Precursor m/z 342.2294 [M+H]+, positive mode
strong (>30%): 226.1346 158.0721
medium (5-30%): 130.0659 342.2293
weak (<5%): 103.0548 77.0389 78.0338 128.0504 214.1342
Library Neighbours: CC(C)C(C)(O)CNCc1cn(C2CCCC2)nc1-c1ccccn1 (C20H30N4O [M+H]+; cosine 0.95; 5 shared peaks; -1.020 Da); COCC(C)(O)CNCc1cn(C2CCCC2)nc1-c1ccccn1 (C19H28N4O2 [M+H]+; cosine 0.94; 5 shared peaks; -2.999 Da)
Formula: C19H27N5O
Precursor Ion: C19H28N5O+
Fragments: 226.1346 C14H16N3+, 158.0721 C9H8N3+, 130.0659 C9H8N+
Groups: amide, secondary amine, pyridine, pyrazole
Smiles: n1ccccc1-c1nn(C2CCCC2)cc1CNCC(=O)NC(C)C
Instrument: Bruker timsTOF Pro 2
Collision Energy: stepped 20/40/60 eV
Ccs: 191.2
